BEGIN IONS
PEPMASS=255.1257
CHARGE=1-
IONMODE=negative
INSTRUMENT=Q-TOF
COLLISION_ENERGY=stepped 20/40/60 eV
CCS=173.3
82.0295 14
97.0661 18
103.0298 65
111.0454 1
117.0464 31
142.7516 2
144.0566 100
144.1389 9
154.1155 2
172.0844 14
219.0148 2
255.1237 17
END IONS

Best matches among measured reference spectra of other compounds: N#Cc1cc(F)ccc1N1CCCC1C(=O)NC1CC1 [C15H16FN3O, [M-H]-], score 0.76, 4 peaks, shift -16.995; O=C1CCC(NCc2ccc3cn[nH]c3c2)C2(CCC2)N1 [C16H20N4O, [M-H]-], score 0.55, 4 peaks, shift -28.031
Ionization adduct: [M-H]-
Molecular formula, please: C14H16N4O
Hydrogen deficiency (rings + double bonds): 9
In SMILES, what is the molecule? c1cc(N2CCCC2C(=O)NC2CC2)cnc1C#N
